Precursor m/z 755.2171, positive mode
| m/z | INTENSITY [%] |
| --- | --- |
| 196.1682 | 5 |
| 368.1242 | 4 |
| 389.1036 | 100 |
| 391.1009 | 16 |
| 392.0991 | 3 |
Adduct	[2M+Na]+
Formula	C21H19ClN2O2
Instrument	Bruker timsTOF Pro 2
Collision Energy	60 eV
Ccs	259.6
